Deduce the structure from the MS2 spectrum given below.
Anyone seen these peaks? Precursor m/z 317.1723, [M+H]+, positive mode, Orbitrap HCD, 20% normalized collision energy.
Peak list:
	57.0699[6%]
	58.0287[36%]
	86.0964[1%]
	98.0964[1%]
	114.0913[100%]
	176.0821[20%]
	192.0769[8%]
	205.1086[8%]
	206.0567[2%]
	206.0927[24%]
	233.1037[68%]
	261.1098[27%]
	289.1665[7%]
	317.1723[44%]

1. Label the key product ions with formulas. 261.1098 C11H13N6O2+, 192.0769 C9H10N3O2+, 176.0821 C9H10N3O+, 58.0287 C2H4NO+, 57.0699 C4H9+
2. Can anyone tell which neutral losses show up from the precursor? C4H8 (butene) to 261.1098
3. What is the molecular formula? C15H20N6O2
4. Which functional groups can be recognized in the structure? amide; pyridine
5. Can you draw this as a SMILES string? n1(C(C)(C)C)cc(C(=O)Nc2cc(C(=O)N(C)C)ccn2)nn1
